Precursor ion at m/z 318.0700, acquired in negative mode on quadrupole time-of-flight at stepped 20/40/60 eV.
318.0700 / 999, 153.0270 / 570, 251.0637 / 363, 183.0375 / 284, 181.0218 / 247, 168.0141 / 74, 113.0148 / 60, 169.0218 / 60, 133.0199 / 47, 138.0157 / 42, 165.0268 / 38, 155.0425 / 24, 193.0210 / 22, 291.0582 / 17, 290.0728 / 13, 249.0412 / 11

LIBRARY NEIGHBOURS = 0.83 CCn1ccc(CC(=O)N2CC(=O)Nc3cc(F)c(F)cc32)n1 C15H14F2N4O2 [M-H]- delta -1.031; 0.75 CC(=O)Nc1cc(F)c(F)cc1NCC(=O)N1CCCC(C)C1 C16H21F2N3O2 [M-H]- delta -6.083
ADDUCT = [M-H]-
FORMULA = C15H11F2N3O3
FRAGMENTS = 251.0637 C12H9F2N2O2-; 183.0375 C8H5F2N2O-; 181.0218 C8H3F2N2O-; 168.0141 C7H2F2N2O-; 153.0270 C7H3F2N2-
SMILES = O=C1CN(C(=O)c2ncoc2C2CC2)c2cc(F)c(F)cc2N1
